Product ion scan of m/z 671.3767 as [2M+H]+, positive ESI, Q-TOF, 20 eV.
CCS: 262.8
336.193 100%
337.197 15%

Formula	C17H25N3O4
Fragments	336.193 C17H26N3O4+
